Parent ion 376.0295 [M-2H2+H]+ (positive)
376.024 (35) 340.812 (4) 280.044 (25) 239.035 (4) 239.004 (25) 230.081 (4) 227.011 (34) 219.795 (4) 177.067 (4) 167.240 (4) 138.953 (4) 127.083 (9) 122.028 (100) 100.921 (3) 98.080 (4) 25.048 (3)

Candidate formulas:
C16H12F2N3O4P (+0.5 ppm), C14H19Cl2N3O3S (+2.9 ppm), C21H6FN5O2 (+7.8 ppm); 157 CHNOPSFCl formulas within 10 ppm
Elemental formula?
C14H19Cl2N3O3S
Proposed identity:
N-[1-(2,4-dichlorophenyl)pyrrolidin-3-yl]-2-(N-methylmethanesulfonamido)acetamide
Assigned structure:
N(C(=O)CN(C)S(C)(=O)=O)C1CCN(c2ccc(Cl)cc2Cl)C1
Instrument:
Bruker timsTOF Pro 2
CE:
20/40/60 eV combined
